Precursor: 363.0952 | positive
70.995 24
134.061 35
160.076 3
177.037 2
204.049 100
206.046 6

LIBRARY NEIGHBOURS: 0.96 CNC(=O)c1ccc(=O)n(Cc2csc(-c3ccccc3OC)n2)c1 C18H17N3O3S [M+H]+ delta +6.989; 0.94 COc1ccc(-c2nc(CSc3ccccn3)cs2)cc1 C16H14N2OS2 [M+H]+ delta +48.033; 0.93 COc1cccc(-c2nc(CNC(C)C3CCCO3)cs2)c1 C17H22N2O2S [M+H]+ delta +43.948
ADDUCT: [M+H]+
NEUTRAL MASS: 362.0871
FORMULA: C16H18N4O2S2
SMILES: COCCn1cnnc1SCc1csc(-c2cccc(OC)c2)n1
NAME: 4-(2-methoxyethyl)-3-({[2-(3-methoxyphenyl)-1,3-thiazol-4-yl]methyl}sulfanyl)-4H-1,2,4-triazole
INSTRUMENT: Bruker timsTOF Pro 2
COLLISION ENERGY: 40 eV
CCS: 183.4
